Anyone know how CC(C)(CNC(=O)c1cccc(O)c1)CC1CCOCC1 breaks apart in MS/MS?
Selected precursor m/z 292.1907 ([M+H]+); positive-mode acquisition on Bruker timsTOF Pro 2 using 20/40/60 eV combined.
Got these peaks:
[[65.0389, 31] [77.0389, 48] [81.0700, 29] [93.0338, 255] [95.0493, 80] [95.0857, 27] [121.0288, 999] [137.1328, 58] [138.0553, 104] [150.0557, 45] [274.1805, 40] [292.1915, 257]]
